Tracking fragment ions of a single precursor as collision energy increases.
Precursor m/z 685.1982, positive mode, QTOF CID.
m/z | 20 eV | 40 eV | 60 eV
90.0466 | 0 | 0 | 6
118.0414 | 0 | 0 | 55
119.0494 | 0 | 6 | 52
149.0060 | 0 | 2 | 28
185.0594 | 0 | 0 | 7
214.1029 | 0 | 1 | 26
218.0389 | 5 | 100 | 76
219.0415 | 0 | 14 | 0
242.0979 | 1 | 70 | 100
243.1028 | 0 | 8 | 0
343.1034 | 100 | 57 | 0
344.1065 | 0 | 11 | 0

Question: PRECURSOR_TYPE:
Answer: [2M+H]+
Question: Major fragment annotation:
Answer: 242.0979 C15H13FNO+, 214.1029 C14H13FN+, 149.0060 C8H5OS+, 119.0494 C8H7O+
Question: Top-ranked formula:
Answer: C17H15FN4OS
Question: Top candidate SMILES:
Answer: c1cc(NC(=O)c2ccc(CSc3nnc[nH]3)cc2)c(F)cc1C
Question: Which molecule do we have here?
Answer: N-(2-fluoro-4-methylphenyl)-4-[(4H-1,2,4-triazol-3-ylsulfanyl)methyl]benzamide
